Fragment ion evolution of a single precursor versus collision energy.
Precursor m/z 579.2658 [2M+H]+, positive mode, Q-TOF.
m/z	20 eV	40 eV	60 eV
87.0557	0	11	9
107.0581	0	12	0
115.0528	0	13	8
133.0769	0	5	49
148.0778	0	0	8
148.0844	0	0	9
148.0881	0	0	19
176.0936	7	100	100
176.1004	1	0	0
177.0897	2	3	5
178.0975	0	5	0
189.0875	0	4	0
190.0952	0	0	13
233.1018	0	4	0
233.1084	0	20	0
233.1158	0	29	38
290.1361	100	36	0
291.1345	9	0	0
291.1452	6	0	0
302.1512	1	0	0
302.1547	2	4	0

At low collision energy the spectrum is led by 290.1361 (C12H16N7O2+); at high energy, 176.0936 (C8H10N5+) takes over.
fragments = 290.1361 C12H16N7O2+; 233.1158 C10H13N6O+; 176.0936 C8H10N5+; 133.0769 C8H9N2+; 87.0557 C3H7N2O+
formula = C12H15N7O2
smiles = Cn1nnnc1-c1cccc(NC(=O)CNC(=O)CN)c1
